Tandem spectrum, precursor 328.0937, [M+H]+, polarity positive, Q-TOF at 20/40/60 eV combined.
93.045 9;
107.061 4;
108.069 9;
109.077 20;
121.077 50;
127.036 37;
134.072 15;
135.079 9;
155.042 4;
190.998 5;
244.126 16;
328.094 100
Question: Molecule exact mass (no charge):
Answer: 327.0853
Question: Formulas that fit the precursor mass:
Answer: C13H14FN3O6 (-0.7 ppm), C17H9N7O (-1.3 ppm), C14H15F2N3O2S (+3.4 ppm), C11H19FNO7P (-5.8 ppm), C11H13F4N3O4 (+6.7 ppm); 67 CHNOPSFCl formulas within 10 ppm
Question: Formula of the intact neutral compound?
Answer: C14H15F2N3O2S
Question: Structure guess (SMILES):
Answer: Cc1nccnc1CCNS(=O)(=O)c1ccc(C(F)F)cc1
